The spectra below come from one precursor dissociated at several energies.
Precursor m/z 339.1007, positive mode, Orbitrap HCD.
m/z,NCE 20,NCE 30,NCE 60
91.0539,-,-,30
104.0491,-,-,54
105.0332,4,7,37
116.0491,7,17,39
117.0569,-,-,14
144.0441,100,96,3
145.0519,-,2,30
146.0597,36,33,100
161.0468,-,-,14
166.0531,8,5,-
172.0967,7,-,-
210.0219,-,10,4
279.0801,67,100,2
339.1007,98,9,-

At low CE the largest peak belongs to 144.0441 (C9H6NO+); by high CE, 146.0597 (C9H8NO+) is largest.
Adduct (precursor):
[M+H]+
Note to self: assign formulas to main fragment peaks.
279.0801 C13H15N2O3S+, 210.0219 C9H8NO3S+, 146.0597 C9H8NO+, 145.0519 C9H7NO+, 144.0441 C9H6NO+, 117.0569 C8H7N+, 116.0491 C8H6N+
Formula:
C15H18N2O5S
Give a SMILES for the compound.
COC(=O)C(NS(=O)(=O)c1cnc(-c2ccccc2)o1)C(C)C
